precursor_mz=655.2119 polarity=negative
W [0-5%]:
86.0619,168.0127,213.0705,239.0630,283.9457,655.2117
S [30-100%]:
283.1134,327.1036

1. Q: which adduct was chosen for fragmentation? [2M-H]-
2. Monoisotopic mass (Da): 328.1093
3. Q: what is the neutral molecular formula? C14H20N2O5S
4. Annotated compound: 2-({[4-(ethylsulfamoyl)phenyl]methyl}carbamoyl)-2,2-dimethylacetic acid
5. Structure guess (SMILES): CCNS(=O)(=O)c1ccc(CNC(=O)C(C)(C)C(=O)O)cc1
6. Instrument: Bruker timsTOF Pro 2
7. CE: stepped 20/40/60 eV
8. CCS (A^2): 230.4
